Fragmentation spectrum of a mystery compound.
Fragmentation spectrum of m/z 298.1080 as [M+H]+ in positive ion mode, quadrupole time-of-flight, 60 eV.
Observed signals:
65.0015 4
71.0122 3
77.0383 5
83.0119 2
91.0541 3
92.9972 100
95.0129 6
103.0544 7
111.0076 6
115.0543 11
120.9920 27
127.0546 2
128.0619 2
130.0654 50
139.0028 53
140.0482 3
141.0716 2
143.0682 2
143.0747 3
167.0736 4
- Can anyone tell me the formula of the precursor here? C17H16NO4+
- Which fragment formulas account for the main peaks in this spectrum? 139.0028 C6H3O4+, 130.0654 C9H8N+, 120.9920 C6HO3+, 115.0543 C9H7+, 92.9972 C5HO2+
- Are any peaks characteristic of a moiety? 77.0383 = phenyl
- Suggest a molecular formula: C17H15NO4
- Structure, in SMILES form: O=C(O)c1coc(C(=O)N2CC3(CCC3)c3ccccc32)c1
